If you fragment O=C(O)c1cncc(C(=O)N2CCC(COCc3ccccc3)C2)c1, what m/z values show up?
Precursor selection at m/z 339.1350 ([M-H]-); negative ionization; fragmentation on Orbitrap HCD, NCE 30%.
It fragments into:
s (> 30 %): m/z 107.0497 187.0869 189.1026 147.0557 295.1446 110.0606 211.0870
m (5–30 %): m/z 121.0402
